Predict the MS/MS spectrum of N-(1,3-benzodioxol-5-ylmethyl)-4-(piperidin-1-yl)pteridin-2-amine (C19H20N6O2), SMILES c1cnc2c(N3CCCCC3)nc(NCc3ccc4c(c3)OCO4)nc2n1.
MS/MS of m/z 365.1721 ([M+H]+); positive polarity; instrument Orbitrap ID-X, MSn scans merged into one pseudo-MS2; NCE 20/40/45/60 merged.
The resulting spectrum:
S (30-100%):
135.0439; 365.1718; 51.0229; 77.0385
M (5-30%):
79.0541; 105.0335; 243.1351; 95.0491
W (0-5%):
105.0446
